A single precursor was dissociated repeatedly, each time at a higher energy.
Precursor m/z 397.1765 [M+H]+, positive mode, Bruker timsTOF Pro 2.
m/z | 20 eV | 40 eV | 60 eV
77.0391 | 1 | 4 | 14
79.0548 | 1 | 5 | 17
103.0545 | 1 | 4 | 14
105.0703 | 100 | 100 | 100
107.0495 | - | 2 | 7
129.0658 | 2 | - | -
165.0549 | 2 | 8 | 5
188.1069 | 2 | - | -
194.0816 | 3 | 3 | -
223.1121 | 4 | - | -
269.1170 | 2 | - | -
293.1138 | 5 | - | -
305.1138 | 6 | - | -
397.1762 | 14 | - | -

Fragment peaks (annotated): 105.0703 C8H9+, 103.0545 C8H7+, 79.0548 C6H7+, 77.0391 C6H5+. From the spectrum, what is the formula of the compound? C22H24N2O5. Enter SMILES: Cc1ccc(CN2C(=O)CCC2C(=O)NCc2cccc(OCC(=O)O)c2)cc1.
